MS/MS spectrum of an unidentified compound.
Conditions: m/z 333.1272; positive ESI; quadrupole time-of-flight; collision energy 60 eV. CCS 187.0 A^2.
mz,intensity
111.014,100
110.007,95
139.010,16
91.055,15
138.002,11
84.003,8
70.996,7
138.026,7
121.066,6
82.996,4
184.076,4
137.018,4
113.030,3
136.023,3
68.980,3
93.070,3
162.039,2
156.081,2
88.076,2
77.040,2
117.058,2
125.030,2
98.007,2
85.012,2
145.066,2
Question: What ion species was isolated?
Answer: [M+H]+
Question: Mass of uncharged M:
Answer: 332.1195
Question: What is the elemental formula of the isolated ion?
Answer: C17H21N2O3S+
Question: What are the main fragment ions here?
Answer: 139.010 C6H5NOS+; 138.002 C6H4NOS+; 111.014 C5H5NS+; 110.007 C5H4NS+; 91.055 C7H7+
Question: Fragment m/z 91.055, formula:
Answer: C7H7+
Question: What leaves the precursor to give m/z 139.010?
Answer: C11H16NO2
Question: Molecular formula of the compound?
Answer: C17H20N2O3S
Question: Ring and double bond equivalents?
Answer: 9
Question: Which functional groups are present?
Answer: amide, alcohol, benzene ring, thiazole
Question: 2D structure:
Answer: Cc1ccc(OCc2nc(CC(=O)NC3CC(O)C3)cs2)cc1
